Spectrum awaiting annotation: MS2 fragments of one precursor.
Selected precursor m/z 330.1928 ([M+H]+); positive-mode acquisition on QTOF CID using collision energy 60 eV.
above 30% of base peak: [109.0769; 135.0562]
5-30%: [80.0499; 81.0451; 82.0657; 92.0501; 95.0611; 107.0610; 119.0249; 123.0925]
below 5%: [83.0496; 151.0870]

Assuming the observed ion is [M+H]+, M is 330.1928 - 1.0073 = 329.1855 Da.
Considering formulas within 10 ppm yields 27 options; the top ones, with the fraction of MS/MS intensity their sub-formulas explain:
C17H23N5O2 +1.1 ppm, 100%
C14H24FN5O3 -2.4 ppm, 97%
C12H24ClN9 +3.7 ppm, 98%
C15H28N3O3P -4.0 ppm, 97%
C14H27N5O2S -9.2 ppm, 97%
C17H23N5O2 or C12H24ClN9? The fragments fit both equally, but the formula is C17H23N5O2 (+1.1 ppm, RDBE 9).
Top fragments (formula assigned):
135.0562 C7H7N2O+, loss of C10H17N3O
123.0925 C7H11N2+, loss of C10H13N3O2
119.0249 C6H3N2O+, loss of C11H21N3O
109.0769 C6H9N2+, loss of C11H15N3O2
107.0610 C6H7N2+, loss of C11H17N3O2
92.0501 C6H6N+, loss of C11H18N4O2
82.0657 C5H8N+, loss of C12H16N4O2
81.0451 C4H5N2+, loss of C13H19N3O2
80.0499 C5H6N+, loss of C12H18N4O2
Correct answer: c1c(C2OCCCC2NC(=O)Nc2cncc(C)c2)cnn1CC with formula C17H23N5O2
